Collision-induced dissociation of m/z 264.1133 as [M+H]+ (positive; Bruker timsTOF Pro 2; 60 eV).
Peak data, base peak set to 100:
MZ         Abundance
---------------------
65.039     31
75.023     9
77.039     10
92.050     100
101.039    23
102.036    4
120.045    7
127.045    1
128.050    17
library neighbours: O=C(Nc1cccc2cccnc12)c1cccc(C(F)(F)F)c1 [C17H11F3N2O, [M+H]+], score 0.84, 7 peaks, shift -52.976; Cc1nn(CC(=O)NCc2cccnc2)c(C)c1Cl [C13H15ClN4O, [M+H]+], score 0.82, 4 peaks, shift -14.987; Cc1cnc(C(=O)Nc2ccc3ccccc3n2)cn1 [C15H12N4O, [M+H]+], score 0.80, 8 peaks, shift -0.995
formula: C16H13N3O
rdbe: 12
groups: amide, benzene ring, pyridine
smiles: Cc1ccc(C(=O)Nc2cccc3cccnc23)cn1
